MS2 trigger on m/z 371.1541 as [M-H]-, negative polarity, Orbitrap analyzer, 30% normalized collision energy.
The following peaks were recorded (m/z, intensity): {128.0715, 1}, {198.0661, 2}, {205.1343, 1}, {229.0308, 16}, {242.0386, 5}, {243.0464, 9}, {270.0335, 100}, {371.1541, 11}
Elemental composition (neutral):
C19H24N4O2S
Structure, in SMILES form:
c1cc(NC(=O)c2ccccc2)nnc1SCC(=O)N(C(C)C)C(C)C
